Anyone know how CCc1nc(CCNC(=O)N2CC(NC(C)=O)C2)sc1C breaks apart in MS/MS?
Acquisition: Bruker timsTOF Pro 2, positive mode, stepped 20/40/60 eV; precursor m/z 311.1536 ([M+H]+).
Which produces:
[115.0874,19];[126.0381,4];[139.0459,9];[141.0627,20];[154.0696,43];[171.0958,2];[197.0756,100];[311.1550,3]
Collision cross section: 168.9
